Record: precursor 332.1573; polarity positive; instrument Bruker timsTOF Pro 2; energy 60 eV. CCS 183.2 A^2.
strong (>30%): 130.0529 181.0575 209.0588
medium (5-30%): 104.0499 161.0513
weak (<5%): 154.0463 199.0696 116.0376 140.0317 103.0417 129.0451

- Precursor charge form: [M+H-H2O]+
- neutral_monoisotopic_mass: 349.1602
- Any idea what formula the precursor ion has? C18H20F2N3O+
- For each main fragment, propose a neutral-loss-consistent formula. 209.0588 C12H7N3O+, 181.0575 C9H7F2N2+, 130.0529 C8H6N2+
- Can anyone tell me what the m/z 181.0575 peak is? C9H7F2N2+
- Loss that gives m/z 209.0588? C6H13F2
- Formula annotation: C18H21F2N3O2
- How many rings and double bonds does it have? 9
- Which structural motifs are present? amide; alcohol; benzene ring; piperidine; imidazole
- Connectivity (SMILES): Cn1c(C(F)F)nc2cc(C(=O)N3CCCC(O)(C4CC4)C3)ccc21
